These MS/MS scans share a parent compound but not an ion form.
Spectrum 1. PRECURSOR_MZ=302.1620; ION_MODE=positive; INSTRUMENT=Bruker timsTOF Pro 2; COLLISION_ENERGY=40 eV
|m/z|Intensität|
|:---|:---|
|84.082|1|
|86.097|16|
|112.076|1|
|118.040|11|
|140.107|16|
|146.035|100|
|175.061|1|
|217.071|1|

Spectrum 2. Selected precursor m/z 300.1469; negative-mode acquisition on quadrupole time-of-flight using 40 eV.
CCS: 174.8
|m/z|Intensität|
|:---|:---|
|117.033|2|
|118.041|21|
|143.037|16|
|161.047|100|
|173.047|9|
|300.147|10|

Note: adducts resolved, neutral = 301.1547 from 302.1620 as [M+H]+, 301.1542 from 300.1469 as [M-H]-.
Q: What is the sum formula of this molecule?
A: C15H19N5O2
Q: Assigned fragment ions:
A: from the [M+H]+ precursor, 146.035 C7H4N3O+; 140.107 C8H14NO+; 118.040 C6H4N3+; 86.097 C5H12N+
Q: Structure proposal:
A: O=C(NCCC(=O)N1CCCCC1)c1cnc2[nH]ncc2c1
Q: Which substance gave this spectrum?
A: N-[3-oxo-3-(piperidin-1-yl)propyl]-1H-pyrazolo[3,4-b]pyridine-5-carboxamide
